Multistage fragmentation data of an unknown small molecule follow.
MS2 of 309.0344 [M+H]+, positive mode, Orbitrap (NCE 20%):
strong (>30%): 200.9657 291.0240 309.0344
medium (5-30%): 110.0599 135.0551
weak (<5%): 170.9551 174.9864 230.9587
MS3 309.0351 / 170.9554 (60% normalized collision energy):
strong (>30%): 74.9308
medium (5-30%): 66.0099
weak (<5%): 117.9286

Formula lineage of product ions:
C12H14BrN4O+, minus C7H10N2O gives C5H4BrN2+
formula: C12H13BrN4O
smiles: CCn1ncc(Br)c1C(=O)NCc1ccccn1
